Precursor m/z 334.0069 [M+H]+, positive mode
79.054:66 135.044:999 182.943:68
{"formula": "C15H12BrNO3", "fragments": "182.943 C7H4BrO+; 135.044 C8H7O2+; 79.054 C6H7+", "rdbe": "10", "smiles": "O=C(NCc1ccc2c(c1)OCO2)c1cccc(Br)c1", "instrument": "Orbitrap ID-X", "collision_energy": "60% (normalized)"}
